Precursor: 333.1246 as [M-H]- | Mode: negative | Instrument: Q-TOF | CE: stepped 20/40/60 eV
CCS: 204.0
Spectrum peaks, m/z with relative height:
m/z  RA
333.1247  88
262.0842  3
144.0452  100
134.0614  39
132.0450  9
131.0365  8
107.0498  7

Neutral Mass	334.1317
Formula	C20H18N2O3
Groups	amide; benzene ring; pyridine
Smiles	N(C(=O)c1c[nH]c(=O)c2ccccc12)C1CCOc2c(C)cccc21
